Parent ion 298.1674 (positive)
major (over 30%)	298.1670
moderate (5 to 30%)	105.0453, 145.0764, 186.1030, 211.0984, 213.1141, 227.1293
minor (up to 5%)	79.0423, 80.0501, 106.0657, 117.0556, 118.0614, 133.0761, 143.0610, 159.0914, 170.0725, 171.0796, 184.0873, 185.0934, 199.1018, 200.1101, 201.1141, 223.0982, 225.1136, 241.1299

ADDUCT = [M+H]+
NEUTRAL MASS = 297.1590
CANDIDATE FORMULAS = C16H19N5O (+3.9 ppm), C16H27NS2 (+5.5 ppm), C12H25ClFN3O2 (-6.1 ppm), C8H23N7O3S (+6.1 ppm); 19 CHNOPSFCl formulas within 10 ppm
FORMULA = C16H19N5O
SMILES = n1c(-c2ccncc2)nc(N2CCN(C)C(=O)C2)c(C)c1C
INSTRUMENT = Bruker timsTOF Pro 2
COLLISION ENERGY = 20/40/60 eV combined
